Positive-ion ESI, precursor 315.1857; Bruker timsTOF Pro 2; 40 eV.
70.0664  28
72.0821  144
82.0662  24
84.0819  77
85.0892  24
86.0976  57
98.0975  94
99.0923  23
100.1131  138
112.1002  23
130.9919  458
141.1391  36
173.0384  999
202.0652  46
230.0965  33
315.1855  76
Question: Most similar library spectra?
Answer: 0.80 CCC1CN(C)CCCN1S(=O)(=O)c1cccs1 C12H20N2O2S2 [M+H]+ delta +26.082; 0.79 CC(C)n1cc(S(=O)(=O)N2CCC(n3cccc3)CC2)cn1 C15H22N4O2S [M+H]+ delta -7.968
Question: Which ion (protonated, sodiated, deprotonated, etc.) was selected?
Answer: [M+H]+
Question: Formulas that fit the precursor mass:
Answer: C14H26N4O2S (+2.5 ppm), C11H24F2N4O4 (+5.9 ppm), C16H24F2N2O2 (-6.9 ppm), C18H28ClFO (-9.1 ppm), C14H23FN4O3 (+9.6 ppm); 22 CHNOPSFCl formulas within 10 ppm
Question: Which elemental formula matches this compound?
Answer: C14H26N4O2S
Question: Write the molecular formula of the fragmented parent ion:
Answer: C14H27N4O2S+
Question: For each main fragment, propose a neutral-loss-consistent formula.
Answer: 202.0652 C7H12N3O2S+, 141.1391 C8H17N2+, 130.9919 C3H3N2O2S+, 100.1131 C6H14N+, 98.0975 C6H12N+, 86.0976 C5H12N+, 84.0819 C5H10N+, 72.0821 C4H10N+
Question: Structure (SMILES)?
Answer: CCC1CN(C)CCCN1S(=O)(=O)c1cnn(C(C)C)c1
